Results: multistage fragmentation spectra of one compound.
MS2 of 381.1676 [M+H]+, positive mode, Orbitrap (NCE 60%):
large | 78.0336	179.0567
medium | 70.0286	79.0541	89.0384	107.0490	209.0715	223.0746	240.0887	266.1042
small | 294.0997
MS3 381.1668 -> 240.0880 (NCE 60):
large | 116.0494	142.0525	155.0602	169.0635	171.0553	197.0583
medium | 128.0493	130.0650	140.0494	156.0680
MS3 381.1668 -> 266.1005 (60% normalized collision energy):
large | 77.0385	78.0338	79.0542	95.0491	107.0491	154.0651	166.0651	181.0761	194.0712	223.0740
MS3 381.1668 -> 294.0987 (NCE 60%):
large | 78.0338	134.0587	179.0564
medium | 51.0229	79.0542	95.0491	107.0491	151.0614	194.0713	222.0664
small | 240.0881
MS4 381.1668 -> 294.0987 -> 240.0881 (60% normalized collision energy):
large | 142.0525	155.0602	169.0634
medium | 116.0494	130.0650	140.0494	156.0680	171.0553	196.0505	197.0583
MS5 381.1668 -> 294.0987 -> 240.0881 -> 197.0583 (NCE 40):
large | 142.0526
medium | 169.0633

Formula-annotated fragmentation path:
C19H21N6O3+ -(C4H9NO)-> C15H12N5O2+
Formula	C19H20N6O3
Smiles	Cc1ccc(NC(=O)c2ccnc3c2nnn3C)cc1C(=O)N1CCOCC1
